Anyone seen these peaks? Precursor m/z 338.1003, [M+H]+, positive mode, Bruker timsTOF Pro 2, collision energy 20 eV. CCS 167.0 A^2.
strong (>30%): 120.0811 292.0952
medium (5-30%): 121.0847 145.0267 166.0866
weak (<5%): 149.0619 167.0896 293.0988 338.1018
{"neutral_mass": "337.0926", "candidate_formulas": "C17H14F3NO3 (+1.3 ppm), C11H16FN3O8 (+2.6 ppm), C13H16N5O4P (-2.9 ppm), C19H15NO5 (-5.9 ppm), C10H17F2N7S2 (-7.3 ppm); 82 CHNOPSFCl formulas within 10 ppm", "formula": "C17H14F3NO3", "fragments": "292.0952 C16H13F3NO+; 166.0866 C9H12NO2+; 120.0811 C8H10N+", "rdbe": "10", "smiles": "O=C(Cc1cc(F)c(F)cc1F)NC(Cc1ccccc1)C(=O)O"}
